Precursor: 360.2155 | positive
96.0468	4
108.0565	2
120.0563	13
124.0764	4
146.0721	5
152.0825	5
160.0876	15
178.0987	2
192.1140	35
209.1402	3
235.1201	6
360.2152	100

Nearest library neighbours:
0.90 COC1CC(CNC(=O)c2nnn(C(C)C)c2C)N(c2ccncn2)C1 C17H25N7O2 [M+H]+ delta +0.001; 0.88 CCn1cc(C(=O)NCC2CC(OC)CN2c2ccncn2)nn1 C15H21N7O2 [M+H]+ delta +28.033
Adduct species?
[M+H]+
Formula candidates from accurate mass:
C12H28F3N7S (+0.9 ppm), C17H25N7O2 (+3.5 ppm), C18H30FNO5 (-7.2 ppm), C19H34ClNOS (+9.1 ppm), C18H34NO2PS (+9.6 ppm); 34 CHNOPSFCl formulas within 10 ppm
What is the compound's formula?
C17H25N7O2
Formula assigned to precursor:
C17H26N7O2+
MS2 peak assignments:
235.1201 C11H15N4O2+, 192.1140 C10H14N3O+, 160.0876 C9H10N3+, 152.0825 C7H10N3O+, 120.0563 C6H6N3+
Notes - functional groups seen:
amide, methoxy, pyrrolidine, pyrimidine
Assigned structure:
COC1CC(CNC(=O)c2nnn(CC)c2CC)N(c2ccncn2)C1
Instrument:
Bruker timsTOF Pro 2
CE:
20/40/60 eV combined
CCS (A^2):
188.2
